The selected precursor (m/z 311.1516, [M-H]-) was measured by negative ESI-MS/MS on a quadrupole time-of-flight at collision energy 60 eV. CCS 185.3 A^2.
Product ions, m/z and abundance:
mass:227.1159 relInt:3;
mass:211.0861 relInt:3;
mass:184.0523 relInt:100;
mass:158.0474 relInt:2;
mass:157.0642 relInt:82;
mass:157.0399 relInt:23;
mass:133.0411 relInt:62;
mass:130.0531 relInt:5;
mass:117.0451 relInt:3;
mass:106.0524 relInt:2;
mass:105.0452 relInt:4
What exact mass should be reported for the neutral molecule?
312.1586
To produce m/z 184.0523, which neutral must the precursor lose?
C7H13NO
Suggest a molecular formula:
C17H20N4O2
Notes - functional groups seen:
amide, benzene ring, pyrazole
Elucidated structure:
CC1(C(=O)Nc2ccc(-n3ccc(C(N)=O)n3)cc2)CCCC1
